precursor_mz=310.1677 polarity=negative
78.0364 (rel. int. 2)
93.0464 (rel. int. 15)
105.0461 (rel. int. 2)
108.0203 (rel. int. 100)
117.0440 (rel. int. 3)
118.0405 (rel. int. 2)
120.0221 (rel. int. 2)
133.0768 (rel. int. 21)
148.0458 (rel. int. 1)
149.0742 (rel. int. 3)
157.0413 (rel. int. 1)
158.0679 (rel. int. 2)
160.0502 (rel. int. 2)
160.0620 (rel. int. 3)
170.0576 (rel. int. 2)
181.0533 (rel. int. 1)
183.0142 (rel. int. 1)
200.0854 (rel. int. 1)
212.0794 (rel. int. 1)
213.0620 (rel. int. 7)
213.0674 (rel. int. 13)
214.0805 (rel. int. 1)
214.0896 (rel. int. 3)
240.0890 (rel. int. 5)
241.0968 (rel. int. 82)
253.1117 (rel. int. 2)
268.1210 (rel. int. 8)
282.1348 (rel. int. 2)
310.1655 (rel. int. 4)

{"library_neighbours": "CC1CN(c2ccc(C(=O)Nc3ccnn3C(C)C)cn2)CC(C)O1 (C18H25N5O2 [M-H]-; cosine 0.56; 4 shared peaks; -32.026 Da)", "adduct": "[M-H]-", "candidate_formulas": "C9H23ClFN9 (+0.3 ppm), C17H21N5O (+1.2 ppm), C17H29NS2 (+2.7 ppm), C12H21F4N5 (+5.4 ppm), C12H27FN3O3P (-7.8 ppm); 20 CHNOPSFCl formulas within 10 ppm", "formula": "C17H21N5O", "fragments": "268.1210 C14H14N5O-; 241.0968 C12H11N5O-; 240.0890 C12H10N5O-; 133.0768 C8H9N2-; 108.0203 C4H2N3O-; 93.0464 C5H5N2-", "smiles": "CC(C1CC1)n1cc(NC(=O)c2ccc(NC3CC3)nc2)cn1", "instrument": "Bruker timsTOF Pro 2", "collision_energy": "40 eV", "ccs": "190.2"}
